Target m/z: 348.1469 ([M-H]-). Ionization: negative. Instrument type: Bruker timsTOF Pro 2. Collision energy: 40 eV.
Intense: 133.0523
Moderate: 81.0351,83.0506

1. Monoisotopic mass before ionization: 349.1539
2. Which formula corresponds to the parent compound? C19H19N5O2
3. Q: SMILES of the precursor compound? c1cnc2ccnn2c1NC(=O)C(c1ccccc1)N1CCCCC1=O
